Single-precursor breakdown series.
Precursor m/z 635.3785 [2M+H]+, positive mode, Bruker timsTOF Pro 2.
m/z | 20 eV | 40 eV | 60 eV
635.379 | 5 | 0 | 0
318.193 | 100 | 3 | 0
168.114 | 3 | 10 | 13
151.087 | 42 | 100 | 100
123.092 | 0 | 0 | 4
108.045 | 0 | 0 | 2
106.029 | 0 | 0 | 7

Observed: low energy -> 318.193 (C16H24N5O2+) base peak; high energy -> 151.087 (C8H11N2O+) base peak.
{"fragments": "318.193 C16H24N5O2+, 168.114 C8H14N3O+, 151.087 C8H11N2O+", "formula": "C16H23N5O2", "smiles": "CN(C)C(=O)c1ccc(CNc2nnc(CC3CCCC3)o2)[nH]1"}
